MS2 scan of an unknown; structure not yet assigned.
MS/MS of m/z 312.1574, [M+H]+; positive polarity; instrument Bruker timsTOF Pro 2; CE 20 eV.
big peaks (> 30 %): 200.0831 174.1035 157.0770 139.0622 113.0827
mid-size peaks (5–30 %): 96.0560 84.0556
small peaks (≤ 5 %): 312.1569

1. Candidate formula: C15H17N7O
2. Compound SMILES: Cn1ncnc1CNC(=O)NCc1ccccc1-n1cccn1
